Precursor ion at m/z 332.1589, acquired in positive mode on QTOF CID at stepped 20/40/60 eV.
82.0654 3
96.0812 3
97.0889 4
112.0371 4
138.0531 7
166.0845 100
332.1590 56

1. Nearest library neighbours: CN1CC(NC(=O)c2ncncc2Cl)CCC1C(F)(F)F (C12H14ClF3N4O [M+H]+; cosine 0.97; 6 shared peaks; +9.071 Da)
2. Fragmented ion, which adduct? [M+H]+
3. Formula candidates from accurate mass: C15H20F3N3O2 (+2.6 ppm), C17H27ClFNS (-6.2 ppm), C10H18F5N7 (-8.3 ppm); 45 CHNOPSFCl formulas within 10 ppm
4. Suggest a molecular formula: C15H20F3N3O2
5. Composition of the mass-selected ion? C15H21F3N3O2+
6. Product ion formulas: 166.0845 C7H11F3N+; 138.0531 C5H7F3N+; 112.0371 C3H5F3N+; 97.0889 C6H11N+; 96.0812 C6H10N+; 82.0654 C5H8N+
7. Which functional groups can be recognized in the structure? amide; tertiary amine; piperidine; trifluoromethyl
8. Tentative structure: CN1CC(NC(=O)c2coc(CC3CC3)n2)CCC1C(F)(F)F
9. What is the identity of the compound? 2-(cyclopropylmethyl)-N-[1-methyl-6-(trifluoromethyl)piperidin-3-yl]-1,3-oxazole-4-carboxamide
